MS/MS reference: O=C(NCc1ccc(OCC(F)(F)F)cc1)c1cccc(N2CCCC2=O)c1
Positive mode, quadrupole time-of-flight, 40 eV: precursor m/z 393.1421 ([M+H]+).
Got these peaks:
107.049	2
188.071	10
189.053	100
Collision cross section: 199.0
